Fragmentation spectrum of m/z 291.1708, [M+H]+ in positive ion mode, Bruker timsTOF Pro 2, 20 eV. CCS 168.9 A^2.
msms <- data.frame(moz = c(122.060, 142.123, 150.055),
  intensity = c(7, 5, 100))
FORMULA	C16H22N2O3
SMILES	Cc1cccn(CC(=O)N2CCC3(CCCOC3)C2)c1=O
